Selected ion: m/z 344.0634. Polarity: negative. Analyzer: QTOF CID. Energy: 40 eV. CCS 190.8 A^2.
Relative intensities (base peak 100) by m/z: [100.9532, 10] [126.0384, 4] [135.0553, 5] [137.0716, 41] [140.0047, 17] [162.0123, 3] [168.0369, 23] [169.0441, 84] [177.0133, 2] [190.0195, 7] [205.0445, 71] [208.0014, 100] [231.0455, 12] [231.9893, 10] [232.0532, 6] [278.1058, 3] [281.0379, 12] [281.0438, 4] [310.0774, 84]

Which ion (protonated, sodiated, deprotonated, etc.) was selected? [M-H]-. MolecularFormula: C15H15N5OS2. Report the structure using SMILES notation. CCCc1cc(O)nc(SCc2csc(-c3ncccn3)n2)n1. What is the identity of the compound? 6-propyl-2-({[2-(pyrimidin-2-yl)-1,3-thiazol-4-yl]methyl}sulfanyl)pyrimidin-4-ol.
